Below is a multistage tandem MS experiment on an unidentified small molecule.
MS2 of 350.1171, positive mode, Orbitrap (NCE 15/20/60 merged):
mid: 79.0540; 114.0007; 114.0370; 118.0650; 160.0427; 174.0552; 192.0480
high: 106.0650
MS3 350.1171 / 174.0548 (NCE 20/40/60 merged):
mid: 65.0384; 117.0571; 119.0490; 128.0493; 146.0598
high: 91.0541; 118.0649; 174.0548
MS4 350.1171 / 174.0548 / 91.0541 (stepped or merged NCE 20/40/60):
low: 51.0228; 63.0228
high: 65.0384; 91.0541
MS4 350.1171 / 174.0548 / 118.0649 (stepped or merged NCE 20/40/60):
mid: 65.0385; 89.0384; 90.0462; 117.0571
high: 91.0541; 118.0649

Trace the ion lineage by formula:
C16H20N3O4S+, minus C6H12N2O2S gives C10H8NO2+, minus C3HNO2 gives C7H7+
C16H20N3O4S+, minus C6H12N2O2S gives C10H8NO2+, minus C2O2 gives C8H8N+
{"adduct": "[M+H]+", "formula": "C16H19N3O4S", "class": "Lactams / Beta lactams", "np_class": "Amino acids and Peptides / β-lactams", "name": "Ampicillin", "smiles": "CC1(C)SC2C(NC(=O)C(N)c3ccccc3)C(=O)N2C1C(=O)O"}
